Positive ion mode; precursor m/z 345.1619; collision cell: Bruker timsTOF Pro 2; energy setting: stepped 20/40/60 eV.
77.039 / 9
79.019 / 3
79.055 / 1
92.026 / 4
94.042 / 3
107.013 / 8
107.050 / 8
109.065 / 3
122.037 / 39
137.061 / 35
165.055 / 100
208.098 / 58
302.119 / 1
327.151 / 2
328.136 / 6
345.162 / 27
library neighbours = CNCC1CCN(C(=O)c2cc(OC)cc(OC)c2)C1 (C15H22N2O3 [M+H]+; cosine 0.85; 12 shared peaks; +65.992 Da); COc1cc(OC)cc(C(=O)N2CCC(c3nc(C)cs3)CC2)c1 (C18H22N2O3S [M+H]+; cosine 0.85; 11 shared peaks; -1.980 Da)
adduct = [M+H]+
neutral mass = 344.1536
candidate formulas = C16H28ClF3S (-1.8 ppm), C19H21FN2O3 (+2.9 ppm), C12H29N2O5PS (+3.3 ppm), C10H26FN6O2PS (-3.9 ppm), C12H24N8S2 (-5.6 ppm); 62 CHNOPSFCl formulas within 10 ppm
formula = C19H21FN2O3
smiles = COc1cc(OC)cc(C(=O)N2CCNCC2c2cccc(F)c2)c1
